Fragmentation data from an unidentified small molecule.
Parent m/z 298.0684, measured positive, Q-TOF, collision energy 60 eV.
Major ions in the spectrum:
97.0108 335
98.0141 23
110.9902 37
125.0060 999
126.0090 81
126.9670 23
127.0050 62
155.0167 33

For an [M+H]+ ion, the uncharged species has mass 298.0684 - 1.0073 = 297.0611 Da.
Mass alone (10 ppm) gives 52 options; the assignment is C12H15N3O2S2, error +1.9 ppm, RDBE 7.
Fragment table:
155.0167 C7H7O2S+, loss of C5H9N3S
125.0060 C6H5OS+, loss of C6H11N3OS
110.9902 C5H3OS+, loss of C7H13N3OS
97.0108 C5H5S+, loss of C7H11N3O2S
Putative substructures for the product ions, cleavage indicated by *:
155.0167 *Cc1ccsc1C(=O)OC
125.0060 *Cc1ccsc1C(*)=O
110.9902 *C(=O)c1sccc1*
97.0108 *Cc1ccsc1*
The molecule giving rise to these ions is CCCc1nnc(SCc2ccsc2C(=O)OC)[nH]1 (C12H15N3O2S2).
